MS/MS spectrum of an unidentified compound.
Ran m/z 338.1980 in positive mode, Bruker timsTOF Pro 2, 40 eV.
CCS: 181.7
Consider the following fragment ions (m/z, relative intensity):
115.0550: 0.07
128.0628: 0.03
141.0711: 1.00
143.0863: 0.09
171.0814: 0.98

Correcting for [M+H]+, the parent compound comes out at 338.1980 - 1.0073 = 337.1907 Da.
24 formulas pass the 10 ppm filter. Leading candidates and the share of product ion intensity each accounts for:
C19H23N5O +1.4 ppm, 100%
C16H24FN5O2 -2.0 ppm, 100%
C17H28N3O2P -3.5 ppm, 100%
Tie-break: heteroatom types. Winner C19H23N5O (+1.4 ppm, RDBE 11); runner-up C16H24FN5O2 needs more element kinds.
Fragment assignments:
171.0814 C12H11O+, loss of C7H13N5
143.0863 C11H11+, loss of C8H13N5O
141.0711 C11H9+, loss of C8H15N5O
128.0628 C10H8+, loss of C9H16N5O
115.0550 C9H7+, loss of C10H17N5O
Explained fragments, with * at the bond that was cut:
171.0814 *Cc1c(OC)ccc2ccccc12
143.0863 *Cc1c(*)ccc2ccccc12
141.0711 *Cc1c(*)ccc2ccccc12
128.0628 *c1ccc2ccccc2c1*
Final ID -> N1(Cc2c(OC)ccc3ccccc23)CCC(n2cc(CN)nn2)C1 | C19H23N5O
